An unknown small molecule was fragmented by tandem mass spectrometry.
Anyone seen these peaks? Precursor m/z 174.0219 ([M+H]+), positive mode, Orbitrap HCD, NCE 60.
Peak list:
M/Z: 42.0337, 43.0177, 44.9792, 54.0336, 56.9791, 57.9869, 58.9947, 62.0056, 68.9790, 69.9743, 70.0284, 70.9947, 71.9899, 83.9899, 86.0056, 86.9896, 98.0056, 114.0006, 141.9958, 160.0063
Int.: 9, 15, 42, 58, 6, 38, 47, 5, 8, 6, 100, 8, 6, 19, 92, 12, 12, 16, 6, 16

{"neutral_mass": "173.0147", "precursor_ion": "C6H8NO3S+", "fragments": "114.0006 C4H4NOS+; 86.0056 C3H4NS+; 83.9899 C3H2NS+", "formula": "C6H7NO3S", "rdbe": "4", "groups": "carboxylic acid, methoxy, thiazole", "smiles": "COCc1ncc(C(=O)O)s1"}
